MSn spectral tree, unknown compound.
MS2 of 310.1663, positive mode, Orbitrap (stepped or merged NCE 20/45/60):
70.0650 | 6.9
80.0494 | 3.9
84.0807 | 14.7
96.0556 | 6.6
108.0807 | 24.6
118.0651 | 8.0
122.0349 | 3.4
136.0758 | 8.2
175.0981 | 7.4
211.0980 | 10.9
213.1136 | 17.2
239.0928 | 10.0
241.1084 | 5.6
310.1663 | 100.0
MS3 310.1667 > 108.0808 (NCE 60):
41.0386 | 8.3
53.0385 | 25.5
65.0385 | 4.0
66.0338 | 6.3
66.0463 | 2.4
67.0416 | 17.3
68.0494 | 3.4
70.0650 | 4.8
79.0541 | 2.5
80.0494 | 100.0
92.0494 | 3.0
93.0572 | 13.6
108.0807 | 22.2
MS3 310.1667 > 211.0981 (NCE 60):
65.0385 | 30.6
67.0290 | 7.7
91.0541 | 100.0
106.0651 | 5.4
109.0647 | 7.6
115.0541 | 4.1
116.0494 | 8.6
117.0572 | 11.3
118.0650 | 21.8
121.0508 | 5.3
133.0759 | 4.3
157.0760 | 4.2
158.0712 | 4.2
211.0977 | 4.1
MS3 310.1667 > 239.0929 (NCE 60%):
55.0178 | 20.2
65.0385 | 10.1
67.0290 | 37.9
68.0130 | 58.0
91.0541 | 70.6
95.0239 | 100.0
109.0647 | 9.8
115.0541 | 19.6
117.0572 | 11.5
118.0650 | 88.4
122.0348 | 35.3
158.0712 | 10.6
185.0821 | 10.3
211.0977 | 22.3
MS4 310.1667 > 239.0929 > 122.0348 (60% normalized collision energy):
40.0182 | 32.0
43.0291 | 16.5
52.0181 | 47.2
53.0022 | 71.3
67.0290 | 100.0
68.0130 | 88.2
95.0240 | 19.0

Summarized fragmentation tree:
C17H20N5O+ -(C5H9NO)-> C12H11N4+
C17H20N5O+ -(C4H9N)-> C13H11N4O+
- Precursor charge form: [M+H]+
- Candidate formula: C17H19N5O
- Exam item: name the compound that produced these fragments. 2-(3-METHYLPHENYL)-5-[(PYRROLIDIN-1-YL)METHYL]-4H,7H-[1,2,4]TRIAZOLO[1,5-A]PYRIMIDIN-7-ONE
- Best-matching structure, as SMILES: c12nc(CN3CCCC3)cc(=O)n1[nH]c(-c1cccc(C)c1)n2
